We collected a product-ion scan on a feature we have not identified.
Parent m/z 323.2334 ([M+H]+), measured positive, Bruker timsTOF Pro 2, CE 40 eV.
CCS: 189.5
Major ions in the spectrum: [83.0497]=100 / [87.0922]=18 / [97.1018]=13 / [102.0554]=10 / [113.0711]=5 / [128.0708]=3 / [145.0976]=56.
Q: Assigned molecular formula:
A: C18H30N2O3
Q: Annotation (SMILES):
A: CC1CCCC(OCC(=O)N2CCN(C(=O)C3CC3C)CC2)C1
